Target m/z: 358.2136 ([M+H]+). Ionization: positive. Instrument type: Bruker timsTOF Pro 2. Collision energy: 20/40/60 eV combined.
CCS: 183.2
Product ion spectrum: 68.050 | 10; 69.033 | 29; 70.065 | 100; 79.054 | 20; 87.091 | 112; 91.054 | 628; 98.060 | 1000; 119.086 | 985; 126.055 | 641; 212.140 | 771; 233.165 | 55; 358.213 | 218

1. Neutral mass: 357.2052
2. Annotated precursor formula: C20H28N3O3+
3. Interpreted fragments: 212.140 C10H18N3O2+; 119.086 C9H11+; 98.060 C5H8NO+
4. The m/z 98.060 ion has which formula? C5H8NO+
5. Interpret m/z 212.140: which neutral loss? C10H10O
6. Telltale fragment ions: 70.065 = pyrrolinium (proline/pyrrolidine immonium)
7. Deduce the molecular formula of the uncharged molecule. C20H27N3O3
8. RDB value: 9
9. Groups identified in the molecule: amide; lactam; benzene ring; piperazine
10. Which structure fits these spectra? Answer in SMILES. C(C(=O)N1CCN(C(=O)C(C)(C)c2ccccc2)CC1)N1CCCC1=O
